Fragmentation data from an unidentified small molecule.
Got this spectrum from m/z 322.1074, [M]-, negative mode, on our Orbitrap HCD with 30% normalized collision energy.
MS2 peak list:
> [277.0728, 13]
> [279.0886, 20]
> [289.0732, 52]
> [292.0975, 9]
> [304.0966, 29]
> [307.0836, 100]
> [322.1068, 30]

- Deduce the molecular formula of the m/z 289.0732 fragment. C18H11NO3-
- What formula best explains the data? C19H16NO4+
- Chemical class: Protoberberine alkaloids and derivatives
- What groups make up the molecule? phenol; methoxy; benzene ring; pyridine
- Give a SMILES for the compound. O1COc2ccc3cc4[n+](cc3c21)CCc1cc(O)c(OC)cc1-4
- Name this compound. Groenlandicine
